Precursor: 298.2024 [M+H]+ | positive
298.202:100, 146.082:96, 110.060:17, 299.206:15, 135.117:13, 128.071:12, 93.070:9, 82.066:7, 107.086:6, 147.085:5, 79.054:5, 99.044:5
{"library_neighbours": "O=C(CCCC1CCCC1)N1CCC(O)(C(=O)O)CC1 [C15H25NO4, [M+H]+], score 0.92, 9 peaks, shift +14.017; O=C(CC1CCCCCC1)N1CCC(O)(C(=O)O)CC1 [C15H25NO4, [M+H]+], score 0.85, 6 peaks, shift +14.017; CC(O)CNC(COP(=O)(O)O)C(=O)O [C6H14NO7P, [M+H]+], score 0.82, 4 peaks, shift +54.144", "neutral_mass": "297.1940", "candidate_formulas": "C13H28FNO5 (-0.1 ppm), C17H23N5 (-0.7 ppm), C9H27N7O2S (+1.4 ppm), C16H27NO4 (+3.8 ppm), C16H28ClN3 (-6.9 ppm); 12 CHNOPSFCl formulas within 10 ppm", "formula": "C16H27NO4", "precursor_ion": "C16H28NO4+", "fragments": "146.082 C6H12NO3+, 135.117 C10H15+, 128.071 C6H10NO2+, 110.060 C6H8NO+, 107.086 C8H11+, 93.070 C7H9+, 82.066 C5H8N+, 79.054 C6H7+", "smiles": "O=C(CCCC1CCCCC1)N1CCC(O)(C(=O)O)CC1", "instrument": "Bruker timsTOF Pro 2", "collision_energy": "stepped 20/40/60 eV", "ccs": "179.5"}
